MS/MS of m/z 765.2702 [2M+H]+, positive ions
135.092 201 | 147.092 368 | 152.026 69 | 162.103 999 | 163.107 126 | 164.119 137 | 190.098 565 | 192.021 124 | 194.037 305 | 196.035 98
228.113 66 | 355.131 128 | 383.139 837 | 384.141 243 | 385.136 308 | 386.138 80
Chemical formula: C19H19ClN6O. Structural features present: amide, benzene ring, imidazole, aryl chloride. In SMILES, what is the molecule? Cc1c(C(=O)N2CCc3c(ncn3C3CC3)C2)nnn1-c1cccc(Cl)c1. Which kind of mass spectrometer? Bruker timsTOF Pro 2. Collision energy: 60 eV. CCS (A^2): 262.3.
